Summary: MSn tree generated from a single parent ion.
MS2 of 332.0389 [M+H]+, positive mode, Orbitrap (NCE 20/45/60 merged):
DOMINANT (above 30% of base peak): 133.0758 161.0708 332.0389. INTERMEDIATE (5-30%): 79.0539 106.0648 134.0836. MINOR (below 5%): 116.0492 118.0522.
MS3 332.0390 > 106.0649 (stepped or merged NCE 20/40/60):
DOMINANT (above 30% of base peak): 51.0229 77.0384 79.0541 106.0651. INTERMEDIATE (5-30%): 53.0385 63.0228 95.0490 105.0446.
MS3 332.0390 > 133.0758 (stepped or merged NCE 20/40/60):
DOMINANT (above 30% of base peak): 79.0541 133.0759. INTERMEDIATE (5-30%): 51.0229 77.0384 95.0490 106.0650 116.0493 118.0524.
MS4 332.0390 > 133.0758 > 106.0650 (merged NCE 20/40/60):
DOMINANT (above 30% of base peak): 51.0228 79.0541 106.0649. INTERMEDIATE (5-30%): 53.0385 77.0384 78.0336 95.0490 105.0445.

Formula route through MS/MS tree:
C15H15BrN3O+ -(C7H6BrNO)-> C8H9N2+ -(CHN)-> C7H8N+
formula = C15H14BrN3O
smiles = O=C(Nc1ccccc1Br)c1ncnc2c1CCCC2
